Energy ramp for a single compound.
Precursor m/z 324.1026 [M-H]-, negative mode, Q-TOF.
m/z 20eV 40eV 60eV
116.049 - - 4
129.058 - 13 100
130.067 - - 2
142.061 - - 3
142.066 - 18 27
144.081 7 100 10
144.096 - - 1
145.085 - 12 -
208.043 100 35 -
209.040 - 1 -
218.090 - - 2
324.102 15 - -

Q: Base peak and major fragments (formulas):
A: 208.043 C10H10NO2S-; 144.081 C10H10N-; 142.066 C10H8N-
Q: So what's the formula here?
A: C14H19N3O4S
Q: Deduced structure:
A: O=C(NC)C(CO)NS(=O)(=O)c1c(C)n(C)c2ccccc12
Q: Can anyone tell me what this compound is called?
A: 2-(1,2-dimethyl-1H-indole-3-sulfonamido)-3-hydroxy-N-methylpropanamide
